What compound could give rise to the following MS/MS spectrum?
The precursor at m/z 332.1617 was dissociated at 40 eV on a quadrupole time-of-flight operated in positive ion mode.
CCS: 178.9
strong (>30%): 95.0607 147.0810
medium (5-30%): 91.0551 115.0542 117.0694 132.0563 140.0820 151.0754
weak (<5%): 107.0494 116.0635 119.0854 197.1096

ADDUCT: [M+H]+
FORMULA: C17H21N3O4
RDBE: 9
GROUPS: carboxylic acid; amide; methoxy; benzene ring; pyrazole
SMILES: COc1cccc(C(C)(CC(=O)O)NC(=O)C(C)n2cccn2)c1
